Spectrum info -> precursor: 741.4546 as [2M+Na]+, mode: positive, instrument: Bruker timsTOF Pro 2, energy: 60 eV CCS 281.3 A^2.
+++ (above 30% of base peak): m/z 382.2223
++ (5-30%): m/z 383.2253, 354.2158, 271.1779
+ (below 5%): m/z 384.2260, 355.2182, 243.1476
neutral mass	359.2321
formula	C19H29N5O2
smiles	CC(C)C1(C(=O)NCC2CC3(CCC3)CN2C(=O)c2cn(C)nn2)CC1
